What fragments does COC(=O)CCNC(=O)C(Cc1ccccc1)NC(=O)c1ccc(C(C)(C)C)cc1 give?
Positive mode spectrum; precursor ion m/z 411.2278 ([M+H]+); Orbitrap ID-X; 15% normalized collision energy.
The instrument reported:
104.070,25[C4H10NO2+] 161.096,11[C11H13O+] 280.169,35[C19H22NO+] 308.164,100[C20H22NO2+] 411.228,2[C24H31N2O4+]
